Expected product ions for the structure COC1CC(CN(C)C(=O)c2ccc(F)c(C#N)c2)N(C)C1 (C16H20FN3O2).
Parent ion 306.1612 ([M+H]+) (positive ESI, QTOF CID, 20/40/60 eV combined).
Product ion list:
82.066 : 5 "C5H8N+"
94.066 : 10 "C6H8N+"
96.081 : 27 "C6H10N+"
120.025 : 9 "C7H3FN+"
128.108 : 41 "C7H14NO+"
148.022 : 29 "C8H3FNO+"
274.136 : 9 "C15H17FN3O+"
306.162 : 100 "C16H21FN3O2+"
CCS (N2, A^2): 172.2
